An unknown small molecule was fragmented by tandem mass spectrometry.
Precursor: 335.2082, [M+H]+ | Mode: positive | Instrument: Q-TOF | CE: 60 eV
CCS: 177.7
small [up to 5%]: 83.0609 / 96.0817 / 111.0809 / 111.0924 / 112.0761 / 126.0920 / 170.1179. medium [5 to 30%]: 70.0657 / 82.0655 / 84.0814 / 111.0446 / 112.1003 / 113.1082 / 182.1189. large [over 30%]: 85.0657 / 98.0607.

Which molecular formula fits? C17H26N4O3. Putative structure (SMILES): CC1CCOC1C(=O)N1CCCN(Cc2noc(C3CC3)n2)CC1. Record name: 1-[(5-cyclopropyl-1,2,4-oxadiazol-3-yl)methyl]-4-[(2S,3R)-3-methyloxolane-2-carbonyl]-1,4-diazepane.
